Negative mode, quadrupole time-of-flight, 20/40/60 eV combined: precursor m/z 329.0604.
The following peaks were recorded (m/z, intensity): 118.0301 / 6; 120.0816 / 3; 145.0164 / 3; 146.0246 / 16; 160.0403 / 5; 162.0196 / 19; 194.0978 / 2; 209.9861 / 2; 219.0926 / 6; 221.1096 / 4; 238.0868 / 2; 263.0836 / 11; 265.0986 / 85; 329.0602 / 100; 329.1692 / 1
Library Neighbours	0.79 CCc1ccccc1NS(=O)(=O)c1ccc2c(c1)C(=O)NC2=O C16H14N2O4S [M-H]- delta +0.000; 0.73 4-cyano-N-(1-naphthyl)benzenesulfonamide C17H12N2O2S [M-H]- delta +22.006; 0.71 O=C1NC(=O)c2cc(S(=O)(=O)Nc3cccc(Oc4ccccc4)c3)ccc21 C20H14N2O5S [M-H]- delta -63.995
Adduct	[M-H]-
Candidate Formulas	C16H14N2O4S (+0.8 ppm), C13H21ClF2OS2 (-4.1 ppm), C16H17ClF2OS (+6.1 ppm), C7H13F3N8S2 (+6.1 ppm), C15H17F2O2PS (+6.6 ppm); 92 CHNOPSFCl formulas within 10 ppm
Formula	C16H14N2O4S
Smiles	Cc1ccc(C)c(NS(=O)(=O)c2ccc3c(c2)C(=O)NC3=O)c1
Name	N-(2,5-dimethylphenyl)-1,3-dioxo-2,3-dihydro-1H-isoindole-5-sulfonamide
